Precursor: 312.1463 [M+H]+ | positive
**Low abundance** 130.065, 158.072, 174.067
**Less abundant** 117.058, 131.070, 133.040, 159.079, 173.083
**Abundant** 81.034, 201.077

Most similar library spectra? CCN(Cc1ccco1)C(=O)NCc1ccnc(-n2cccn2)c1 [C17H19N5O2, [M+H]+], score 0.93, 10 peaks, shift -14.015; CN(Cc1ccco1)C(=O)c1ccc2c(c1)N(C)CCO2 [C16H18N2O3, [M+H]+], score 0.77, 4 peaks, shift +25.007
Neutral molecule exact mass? 311.1382
Empirical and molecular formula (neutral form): C16H17N5O2
Note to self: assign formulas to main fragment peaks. 201.077 C10H9N4O+, 133.040 C7H5N2O+, 81.034 C5H5O+
Neutral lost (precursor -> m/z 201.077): C6H9NO
Degree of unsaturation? 11
In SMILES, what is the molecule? c1c(CNC(=O)N(C)Cc2ccco2)ccnc1-n1cccn1
Which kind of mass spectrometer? Bruker timsTOF Pro 2
Which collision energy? 40 eV
CCS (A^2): 173.0
